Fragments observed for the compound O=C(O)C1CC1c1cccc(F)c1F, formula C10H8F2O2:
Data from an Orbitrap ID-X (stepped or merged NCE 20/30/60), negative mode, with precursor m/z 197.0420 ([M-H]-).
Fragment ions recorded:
<133.0458, 100> C9H6F-
<197.0415, 31> C10H7F2O2-
<113.0394, 31> C9H5-
<153.0518, 6> C9H7F2-
